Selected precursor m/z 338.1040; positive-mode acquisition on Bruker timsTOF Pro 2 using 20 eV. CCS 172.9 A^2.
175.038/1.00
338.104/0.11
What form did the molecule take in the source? [M+H]+
Which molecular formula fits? C14H18F3NO3S
What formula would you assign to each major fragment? 175.038 C8H6F3O+
SMILES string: C1(N(CC)Cc2ccc(OC(F)(F)F)cc2)CCS(=O)(=O)C1
